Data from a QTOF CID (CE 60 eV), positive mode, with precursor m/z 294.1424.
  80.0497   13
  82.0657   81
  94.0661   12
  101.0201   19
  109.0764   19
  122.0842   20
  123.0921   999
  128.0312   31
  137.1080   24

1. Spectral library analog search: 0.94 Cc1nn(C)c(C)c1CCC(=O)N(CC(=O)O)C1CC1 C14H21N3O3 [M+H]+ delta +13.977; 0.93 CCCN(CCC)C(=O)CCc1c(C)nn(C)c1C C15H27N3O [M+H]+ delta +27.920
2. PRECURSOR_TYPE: [M+H]+
3. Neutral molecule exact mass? 293.1340
4. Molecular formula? C15H17F2N3O
5. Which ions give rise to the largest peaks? 128.0312 C6H4F2N+; 123.0921 C7H11N2+
6. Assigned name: N-(3,4-difluorophenyl)-3-(1,3,5-trimethyl-1H-pyrazol-4-yl)propanamide
7. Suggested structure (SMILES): Cc1nn(C)c(C)c1CCC(=O)Nc1ccc(F)c(F)c1
